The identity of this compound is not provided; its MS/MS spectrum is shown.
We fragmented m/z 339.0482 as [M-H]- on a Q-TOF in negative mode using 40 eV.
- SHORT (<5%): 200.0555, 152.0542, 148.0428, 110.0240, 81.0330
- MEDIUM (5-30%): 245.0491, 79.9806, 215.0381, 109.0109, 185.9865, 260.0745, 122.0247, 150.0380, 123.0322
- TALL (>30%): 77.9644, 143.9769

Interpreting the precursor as [M-H]- gives M = 339.0482 + 1.0073, i.e. 340.0555 Da.
10 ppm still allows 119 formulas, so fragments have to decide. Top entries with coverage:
C14H16N2O4S2 +1.0 ppm, 100%
C11H17FN2O5S2 -2.4 ppm, 100%
C9H11F3N6O3S -3.1 ppm, 100%
Tie-break: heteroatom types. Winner C14H16N2O4S2 (+1.0 ppm, RDBE 8); runner-up C11H17FN2O5S2 needs more element kinds.
So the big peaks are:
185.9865 C6H4NO4S-, loss of C8H11NS
143.9769 C4H2NO3S-, loss of C10H13NOS
109.0109 C6H5S-, loss of C8H10N2O4S
79.9806 H2NO2S-, loss of C14H13NO2S
77.9644 NO2S-, loss of C14H15NO2S
Product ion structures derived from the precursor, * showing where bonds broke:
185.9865 *C(=O)c1cc(S(N)(=O)=O)oc1C
143.9769 *c1cc(S(N)(=O)=O)oc1*
79.9806 *S(N)(=O)=O
77.9644 *S(N)(=O)=O
Verdict: Cc1oc(S(N)(=O)=O)cc1C(=O)N1CCc2sccc2C1C (formula C14H16N2O4S2).
